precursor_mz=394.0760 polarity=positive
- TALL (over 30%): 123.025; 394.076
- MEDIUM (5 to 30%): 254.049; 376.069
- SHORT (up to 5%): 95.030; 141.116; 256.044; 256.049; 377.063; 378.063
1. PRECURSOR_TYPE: [M+H]+
2. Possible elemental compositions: C16H16ClF4N3S (-0.6 ppm), C21H13ClFN3O2 (+1.8 ppm), C13H19N3O7S2 (+5.8 ppm), C21H10F3N3O2 (-9.6 ppm); 178 CHNOPSFCl formulas within 10 ppm
3. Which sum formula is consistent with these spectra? C21H13ClFN3O2
4. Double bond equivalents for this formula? 16
5. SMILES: O=C(Nc1ccc(Cl)cc1-c1nc2ccccc2nc1O)c1cccc(F)c1
6. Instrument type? Bruker timsTOF Pro 2
7. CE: 20 eV
8. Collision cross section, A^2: 190.3
